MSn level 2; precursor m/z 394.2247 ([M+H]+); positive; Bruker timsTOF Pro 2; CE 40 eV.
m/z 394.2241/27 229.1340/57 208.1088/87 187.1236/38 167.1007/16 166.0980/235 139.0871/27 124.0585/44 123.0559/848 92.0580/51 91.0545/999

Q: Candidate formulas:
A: C14H29ClFN9O (+1.7 ppm), C22H27N5O2 (+2.4 ppm), C14H28F5N5O2 (+2.8 ppm), C17H27F4N5O (+5.7 ppm), C20H26F3N5 (+8.6 ppm); 45 CHNOPSFCl formulas within 10 ppm
Q: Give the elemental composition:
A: C22H27N5O2
Q: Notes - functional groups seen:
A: amide; benzene ring; morpholine; pyrazole
Q: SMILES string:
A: Cn1cc(C(=O)N2CCOCC2c2c(C)nn(Cc3ccccc3)c2C)c(C)n1
